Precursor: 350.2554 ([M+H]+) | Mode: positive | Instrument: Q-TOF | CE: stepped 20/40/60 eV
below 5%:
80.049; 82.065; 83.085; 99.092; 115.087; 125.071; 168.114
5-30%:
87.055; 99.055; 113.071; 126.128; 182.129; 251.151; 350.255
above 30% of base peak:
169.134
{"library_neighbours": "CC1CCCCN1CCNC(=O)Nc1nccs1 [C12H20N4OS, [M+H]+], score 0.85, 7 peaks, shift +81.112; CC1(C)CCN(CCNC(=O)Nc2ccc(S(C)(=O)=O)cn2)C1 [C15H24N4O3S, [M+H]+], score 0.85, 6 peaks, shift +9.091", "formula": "C18H31N5O2", "groups": "tertiary amine, urea, piperidine, piperazine", "name": "4-[(5-methyl-1,2-oxazol-3-yl)methyl]-N-[2-(3-methylpiperidin-1-yl)ethyl]piperazine-1-carboxamide", "smiles": "Cc1cc(CN2CCN(C(=O)NCCN3CCCC(C)C3)CC2)no1"}
